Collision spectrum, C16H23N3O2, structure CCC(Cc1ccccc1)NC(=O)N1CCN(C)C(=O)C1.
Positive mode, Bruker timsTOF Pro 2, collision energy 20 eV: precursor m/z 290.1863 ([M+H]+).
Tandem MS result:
mz <- c(87.0921, 91.0545, 113.0713, 115.0872, 133.1018, 141.0665, 158.0932, 290.1871)
intensity <- c(19, 95, 94, 87, 12, 31, 100, 35)
CCS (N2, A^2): 169.2
